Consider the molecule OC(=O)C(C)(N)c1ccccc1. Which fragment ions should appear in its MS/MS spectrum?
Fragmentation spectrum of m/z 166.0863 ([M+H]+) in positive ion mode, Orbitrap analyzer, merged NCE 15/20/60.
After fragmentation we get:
- Large [> 30 %]: 103.054	149.060
- Medium [5–30 %]: 43.018	77.038	95.049	121.065	131.049
